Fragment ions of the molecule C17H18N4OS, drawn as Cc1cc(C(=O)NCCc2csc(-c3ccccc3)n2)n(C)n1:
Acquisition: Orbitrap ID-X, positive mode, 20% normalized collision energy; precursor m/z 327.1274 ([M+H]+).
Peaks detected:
[188.0529 100] C11H10NS+ / [327.1277 94] C17H19N4OS+ / [123.0553 17] C6H7N2O+ / [231.0591 9] C12H11N2OS+ / [97.0761 4] C5H9N2+ / [85.0107 2]
